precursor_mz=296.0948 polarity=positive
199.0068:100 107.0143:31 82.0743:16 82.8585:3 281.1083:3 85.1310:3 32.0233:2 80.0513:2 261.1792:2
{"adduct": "[M+H-CH3OH]+", "formula": "C15H21NO5S", "precursor_ion": "C14H18NO4S+", "fragments": "199.0068 C8H7O4S+, 107.0143 C6H3O2+", "smiles": "COC1CCC(NS(=O)(=O)c2cccc3c2OCCO3)CC1", "instrument": "Bruker timsTOF Pro 2", "collision_energy": "stepped 20/40/60 eV", "ccs": "156.9"}
